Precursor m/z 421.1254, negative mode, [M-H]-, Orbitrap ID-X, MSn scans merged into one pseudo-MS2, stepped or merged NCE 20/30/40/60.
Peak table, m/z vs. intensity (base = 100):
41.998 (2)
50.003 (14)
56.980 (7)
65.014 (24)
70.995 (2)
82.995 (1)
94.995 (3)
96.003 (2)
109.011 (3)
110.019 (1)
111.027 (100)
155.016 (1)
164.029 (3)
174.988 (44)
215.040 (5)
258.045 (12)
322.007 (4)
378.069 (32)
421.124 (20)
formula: C20H26N2O4S2
rdbe: 9
smiles: CCCN1C(=O)C(C)(C)COc2ccc(NS(=O)(=O)c3ccc(CC)s3)cc21
